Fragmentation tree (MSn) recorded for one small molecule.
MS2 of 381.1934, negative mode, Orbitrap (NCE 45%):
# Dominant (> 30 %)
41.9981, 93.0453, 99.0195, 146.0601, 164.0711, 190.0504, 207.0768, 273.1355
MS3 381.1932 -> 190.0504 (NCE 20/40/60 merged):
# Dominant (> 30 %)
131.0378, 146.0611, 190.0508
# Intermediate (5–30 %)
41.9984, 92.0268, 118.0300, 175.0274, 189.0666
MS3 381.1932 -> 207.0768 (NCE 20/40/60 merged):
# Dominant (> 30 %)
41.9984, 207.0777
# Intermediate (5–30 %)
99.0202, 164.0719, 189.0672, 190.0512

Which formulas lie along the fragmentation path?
C21H25N4O3- -(C11H17N3)-> C10H8NO3-
C21H25N4O3- -(C11H14N2)-> C10H11N2O3-
Question: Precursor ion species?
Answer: [M-H]-
Question: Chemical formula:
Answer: C21H26N4O3
Question: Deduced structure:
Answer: COc1cccc(C(=O)NCC(=O)NCC2CCN(c3ccncc3)CC2)c1
